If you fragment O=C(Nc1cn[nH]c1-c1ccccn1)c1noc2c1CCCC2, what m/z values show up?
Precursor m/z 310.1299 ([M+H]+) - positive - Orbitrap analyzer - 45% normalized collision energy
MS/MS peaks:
292.1192 7 C16H14N5O+
196.0615 3
187.0613 100 C9H7N4O+
170.0586 3 C9H6N4+
168.0654 4
160.0741 7 C8H8N4+
131.0602 9 C8H7N2+
117.0572 3
105.0446 3 C6H5N2+
